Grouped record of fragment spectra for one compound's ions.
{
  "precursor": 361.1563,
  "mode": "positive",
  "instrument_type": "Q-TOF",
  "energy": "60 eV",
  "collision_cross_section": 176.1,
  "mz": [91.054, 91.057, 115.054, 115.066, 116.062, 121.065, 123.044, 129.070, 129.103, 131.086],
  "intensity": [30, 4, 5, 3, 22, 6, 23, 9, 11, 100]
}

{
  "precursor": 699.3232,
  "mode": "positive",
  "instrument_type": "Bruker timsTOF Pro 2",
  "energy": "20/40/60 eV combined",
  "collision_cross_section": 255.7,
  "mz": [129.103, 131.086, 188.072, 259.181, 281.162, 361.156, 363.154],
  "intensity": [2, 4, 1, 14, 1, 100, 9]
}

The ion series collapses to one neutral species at 338.1671 from 361.1563 as [M+Na]+; 338.1670 from 699.3232 as [2M+Na]+.
Formula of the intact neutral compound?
C17H26N2O3S
Determine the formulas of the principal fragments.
from the [M+Na]+ precursor, 131.086 C10H11+; 129.103 C6H13N2O+; 129.070 C10H9+; 116.062 C9H8+; 91.054 C7H7+
Inferred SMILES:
CCN(C(=O)NCc1ccc2c(c1)CCC2)C(C)CS(C)(=O)=O
